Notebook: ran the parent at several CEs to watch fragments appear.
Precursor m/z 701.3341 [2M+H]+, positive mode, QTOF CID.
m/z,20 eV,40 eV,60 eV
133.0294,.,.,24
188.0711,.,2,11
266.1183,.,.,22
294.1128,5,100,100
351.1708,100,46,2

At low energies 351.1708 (C21H23N2O3+) dominates the spectrum; 294.1128 (C18H16NO3+) does so at high energies.
{"fragments": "351.1708 C21H23N2O3+, 294.1128 C18H16NO3+, 266.1183 C17H16NO2+, 188.0711 C11H10NO2+, 133.0294 C8H5O2+", "formula": "C21H22N2O3", "smiles": "Cc1ccc2c(c1)N(C(=O)c1cccc(C(=O)NC3CC3)c1)CC(C)O2", "name": "N-cyclopropyl-3-(2,6-dimethyl-3,4-dihydro-2H-1,4-benzoxazine-4-carbonyl)benzamide"}
